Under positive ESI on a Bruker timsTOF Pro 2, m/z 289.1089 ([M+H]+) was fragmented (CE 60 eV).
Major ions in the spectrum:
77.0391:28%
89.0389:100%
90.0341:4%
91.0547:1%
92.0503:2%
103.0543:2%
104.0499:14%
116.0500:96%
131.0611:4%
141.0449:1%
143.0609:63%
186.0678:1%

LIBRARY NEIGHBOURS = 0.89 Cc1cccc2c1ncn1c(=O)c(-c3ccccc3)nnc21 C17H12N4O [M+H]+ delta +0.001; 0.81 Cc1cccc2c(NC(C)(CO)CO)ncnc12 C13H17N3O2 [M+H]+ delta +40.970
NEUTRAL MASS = 288.1011
FORMULA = C17H12N4O
FRAGMENTS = 77.0391 C6H5+
SMILES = Cc1ccc2ncn3nc(-c4ccccc4)c(=O)nc3c2c1
NAME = 10-methyl-3-phenyl-2H-[1,2,4]triazino[2,3-c]quinazolin-2-one
